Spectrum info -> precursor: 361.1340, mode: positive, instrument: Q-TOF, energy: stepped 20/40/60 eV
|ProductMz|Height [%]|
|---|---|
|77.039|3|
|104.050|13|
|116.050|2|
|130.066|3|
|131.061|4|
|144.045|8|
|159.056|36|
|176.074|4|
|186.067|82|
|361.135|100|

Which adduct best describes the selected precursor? [M+H]+. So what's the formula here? C17H20N4O3S. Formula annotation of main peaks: 186.067 C10H8N3O+, 176.074 C7H14NO2S+, 144.045 C9H6NO+, 104.050 C7H6N+, 77.039 C6H5+. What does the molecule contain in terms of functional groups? amide, sulfone, benzene ring. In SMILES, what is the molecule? Cc1ccc(-n2cnnc2)c(C(=O)N2CCC3CCC(C2)S3(=O)=O)c1.
